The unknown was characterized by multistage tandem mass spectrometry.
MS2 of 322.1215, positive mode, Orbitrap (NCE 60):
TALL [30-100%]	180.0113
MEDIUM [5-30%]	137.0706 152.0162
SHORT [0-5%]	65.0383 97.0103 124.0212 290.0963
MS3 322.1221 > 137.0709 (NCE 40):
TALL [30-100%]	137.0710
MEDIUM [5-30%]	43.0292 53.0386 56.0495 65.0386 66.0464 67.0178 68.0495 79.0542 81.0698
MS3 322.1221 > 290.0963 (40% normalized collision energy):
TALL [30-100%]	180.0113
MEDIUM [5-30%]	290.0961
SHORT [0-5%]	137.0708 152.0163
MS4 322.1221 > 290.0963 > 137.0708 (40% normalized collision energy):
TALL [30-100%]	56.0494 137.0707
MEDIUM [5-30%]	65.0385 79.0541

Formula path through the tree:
C15H20N3O3S+ -(C8H11NO2S)-> C7H9N2O+
C15H20N3O3S+ -(CH4O)-> C14H16N3O2S+ -(C7H7NOS)-> C7H9N2O+
1. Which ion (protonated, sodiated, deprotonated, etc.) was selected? [M+H]+
2. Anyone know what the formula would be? C15H19N3O3S
3. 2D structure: COC(=O)c1c(NC(=O)c2c(C)nn(C)c2C)sc(C)c1C
